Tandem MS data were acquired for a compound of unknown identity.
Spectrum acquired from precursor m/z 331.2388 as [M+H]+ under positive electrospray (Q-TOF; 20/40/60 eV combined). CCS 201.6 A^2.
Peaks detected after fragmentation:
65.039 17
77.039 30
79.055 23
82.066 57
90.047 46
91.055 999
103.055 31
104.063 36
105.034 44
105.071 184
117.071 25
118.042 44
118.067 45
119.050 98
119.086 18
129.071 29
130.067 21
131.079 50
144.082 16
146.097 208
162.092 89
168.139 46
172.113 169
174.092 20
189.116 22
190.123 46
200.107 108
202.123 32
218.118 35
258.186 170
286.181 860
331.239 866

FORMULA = C20H30N2O2
GROUPS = amide; tertiary amine; benzene ring; piperidine
SMILES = CN(C)Cc1ccc(C(=O)N2CCC(OC3CCCC3)CC2)cc1
